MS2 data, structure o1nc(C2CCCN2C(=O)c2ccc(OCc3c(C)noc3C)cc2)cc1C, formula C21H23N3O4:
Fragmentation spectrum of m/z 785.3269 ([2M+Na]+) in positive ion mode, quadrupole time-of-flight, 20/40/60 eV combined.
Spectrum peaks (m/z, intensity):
121.029=9; 230.082=3; 252.064=2; 404.158=100; 785.330=4
CCS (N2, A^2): 268.5
